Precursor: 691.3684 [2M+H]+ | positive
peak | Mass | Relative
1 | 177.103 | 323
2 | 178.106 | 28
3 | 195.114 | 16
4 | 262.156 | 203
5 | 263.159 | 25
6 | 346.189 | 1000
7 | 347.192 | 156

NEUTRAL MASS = 345.1801
FORMULA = C17H23N5O3
SMILES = Cc1noc(C2CC(O)CN2C(=O)c2cc(C3CCCCC3)n[nH]2)n1
INSTRUMENT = Bruker timsTOF Pro 2
COLLISION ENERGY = 20/40/60 eV combined
CCS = 272.3
